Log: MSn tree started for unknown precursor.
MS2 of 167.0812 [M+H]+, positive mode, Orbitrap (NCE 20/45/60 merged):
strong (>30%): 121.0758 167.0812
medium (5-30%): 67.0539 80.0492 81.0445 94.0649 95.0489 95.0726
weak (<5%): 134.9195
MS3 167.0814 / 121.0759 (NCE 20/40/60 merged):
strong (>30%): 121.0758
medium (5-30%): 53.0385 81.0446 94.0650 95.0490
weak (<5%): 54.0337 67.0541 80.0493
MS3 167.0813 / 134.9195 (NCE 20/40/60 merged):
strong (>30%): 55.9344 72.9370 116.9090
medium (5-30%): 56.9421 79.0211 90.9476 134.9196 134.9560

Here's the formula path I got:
C8H11N2O2+, minus CH2O2 gives C7H9N2+
Q: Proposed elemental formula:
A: C8H10N2O2
Q: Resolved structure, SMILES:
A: O=C(O)C1CCCc2[nH]ncc21
